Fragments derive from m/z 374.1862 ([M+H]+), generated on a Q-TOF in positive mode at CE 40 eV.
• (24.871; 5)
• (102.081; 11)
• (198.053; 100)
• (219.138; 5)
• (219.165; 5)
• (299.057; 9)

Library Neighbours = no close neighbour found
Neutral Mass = 373.1790
Formula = C23H23N3O2
Smiles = CN1CCN(C(=O)c2ccc(Oc3cccnc3)cc2)C(c2ccccc2)C1
